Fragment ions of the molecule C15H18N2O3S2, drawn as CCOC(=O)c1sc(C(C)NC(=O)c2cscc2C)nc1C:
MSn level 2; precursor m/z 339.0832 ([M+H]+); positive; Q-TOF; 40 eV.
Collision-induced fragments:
strong (>30%): 125.0059
medium (5-30%): 170.0274 97.0109
weak (<5%): 198.0593 127.0016
